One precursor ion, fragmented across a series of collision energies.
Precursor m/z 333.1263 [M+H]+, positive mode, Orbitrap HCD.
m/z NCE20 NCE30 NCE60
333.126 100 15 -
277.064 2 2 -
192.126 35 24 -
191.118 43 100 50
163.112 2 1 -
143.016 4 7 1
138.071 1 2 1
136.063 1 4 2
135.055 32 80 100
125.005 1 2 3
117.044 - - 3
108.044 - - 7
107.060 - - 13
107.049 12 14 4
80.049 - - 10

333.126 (C17H21N2O3S+) dominates at low energy and 135.055 (C7H7N2O+) at high energy.
Dominant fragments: 192.126 C11H16N2O+; 191.118 C11H15N2O+; 135.055 C7H7N2O+; 107.060 C6H7N2+; 107.049 C7H7O+
What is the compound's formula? C17H20N2O3S
Inferred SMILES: CCCCOc1ccc(C=NNS(=O)(=O)c2ccccc2)cc1
